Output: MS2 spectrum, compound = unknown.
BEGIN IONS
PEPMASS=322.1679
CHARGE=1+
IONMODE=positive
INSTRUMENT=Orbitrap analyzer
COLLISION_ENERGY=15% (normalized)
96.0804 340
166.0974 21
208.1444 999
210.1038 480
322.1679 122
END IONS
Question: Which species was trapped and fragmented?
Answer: [M+H]+
Question: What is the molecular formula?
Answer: C15H20FN5O2
Question: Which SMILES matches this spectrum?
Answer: CC(C)c1noc(CN2CCC(Oc3ncc(F)cn3)CC2)n1
